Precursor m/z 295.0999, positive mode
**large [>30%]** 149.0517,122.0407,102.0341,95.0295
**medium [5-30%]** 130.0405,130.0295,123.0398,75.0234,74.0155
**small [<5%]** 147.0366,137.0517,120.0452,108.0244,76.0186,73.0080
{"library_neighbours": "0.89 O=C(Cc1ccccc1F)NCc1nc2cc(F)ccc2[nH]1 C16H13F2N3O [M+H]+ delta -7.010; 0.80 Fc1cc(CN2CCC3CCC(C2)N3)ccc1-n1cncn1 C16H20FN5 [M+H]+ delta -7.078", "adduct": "[M+H]+", "formula": "C16H11FN4O", "fragments": "149.0517 C8H6FN2+; 137.0517 C7H6FN2+; 130.0295 C8H4NO+; 102.0341 C7H4N+; 75.0234 C6H3+", "smiles": "N#Cc1cccc(C(=O)NCc2nc3cc(F)ccc3[nH]2)c1", "instrument": "Bruker timsTOF Pro 2", "collision_energy": "60 eV", "ccs": "175.6"}
